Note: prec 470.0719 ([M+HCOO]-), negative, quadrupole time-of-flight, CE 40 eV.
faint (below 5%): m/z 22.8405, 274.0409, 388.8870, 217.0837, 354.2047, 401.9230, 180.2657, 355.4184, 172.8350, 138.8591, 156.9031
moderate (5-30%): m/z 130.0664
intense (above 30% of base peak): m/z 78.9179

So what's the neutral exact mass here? 425.0739. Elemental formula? C21H20BrN3O2. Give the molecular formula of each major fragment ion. 130.0664 C9H8N-, 78.9179 Br-. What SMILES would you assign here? NC(=O)c1cn(CC(=O)N2CCCC2c2ccccc2Br)c2ccccc12.
